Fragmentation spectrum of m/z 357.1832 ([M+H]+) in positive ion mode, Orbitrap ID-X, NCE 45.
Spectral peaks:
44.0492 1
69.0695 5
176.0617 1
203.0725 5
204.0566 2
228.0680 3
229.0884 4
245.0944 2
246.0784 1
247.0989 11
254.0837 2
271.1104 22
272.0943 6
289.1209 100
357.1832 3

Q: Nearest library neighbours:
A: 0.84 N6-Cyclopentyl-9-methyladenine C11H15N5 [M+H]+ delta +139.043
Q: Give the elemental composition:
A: C18H21FN6O
Q: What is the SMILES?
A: OCCNc1nc(NC2CCCC2)nc2c1cnn2-c1ccc(F)cc1
